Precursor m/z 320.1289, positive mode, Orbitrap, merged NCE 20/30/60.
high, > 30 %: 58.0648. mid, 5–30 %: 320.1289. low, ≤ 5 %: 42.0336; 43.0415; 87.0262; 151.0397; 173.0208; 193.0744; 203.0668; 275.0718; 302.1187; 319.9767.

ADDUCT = [M+H]+
FORMULA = C15H20F3NOS
PRECURSOR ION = C15H21F3NOS+
SMILES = CN(C)CC1CSCCC1(O)c1ccc(C(F)(F)F)cc1
